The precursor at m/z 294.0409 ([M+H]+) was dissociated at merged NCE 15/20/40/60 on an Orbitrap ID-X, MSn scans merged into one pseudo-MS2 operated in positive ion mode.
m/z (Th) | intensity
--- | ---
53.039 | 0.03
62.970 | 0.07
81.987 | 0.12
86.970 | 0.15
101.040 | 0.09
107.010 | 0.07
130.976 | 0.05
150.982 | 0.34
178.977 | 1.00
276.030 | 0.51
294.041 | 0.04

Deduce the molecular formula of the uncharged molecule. C11H10F3NO3S
Peak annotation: 276.030 C11H9F3NO2S+, 178.977 C6H2F3OS+, 150.982 C5H2F3S+, 130.976 C5HF2S+, 81.987 C4H2S+
Ring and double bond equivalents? 6
Does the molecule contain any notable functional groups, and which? carboxylic acid, amide, thiophene, trifluoromethyl
Structure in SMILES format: FC(F)(F)c1cscc1C(=O)NCC1(C(=O)O)CC1
